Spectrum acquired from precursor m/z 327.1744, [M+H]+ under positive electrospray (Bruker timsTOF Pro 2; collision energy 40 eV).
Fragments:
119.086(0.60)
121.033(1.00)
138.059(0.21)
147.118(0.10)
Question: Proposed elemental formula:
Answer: C16H26N2O3S
Question: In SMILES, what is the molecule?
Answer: O=S(C)(=O)CCCNC(=O)NC(C)Cc1cc(C)cc(C)c1
